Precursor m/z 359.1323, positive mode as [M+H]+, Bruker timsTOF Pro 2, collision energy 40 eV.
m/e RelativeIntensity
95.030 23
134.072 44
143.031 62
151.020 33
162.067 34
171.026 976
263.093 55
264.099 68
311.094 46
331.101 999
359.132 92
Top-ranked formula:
C18H16F2N4O2
Neutral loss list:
C2H4 (ethylene) to 331.101
Compound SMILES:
O=C(Nc1ccc2nnc(C3CCC3)n2c1)c1cccc(OC(F)F)c1
Name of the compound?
N-{3-cyclobutyl-[1,2,4]triazolo[4,3-a]pyridin-6-yl}-3-(difluoromethoxy)benzamide
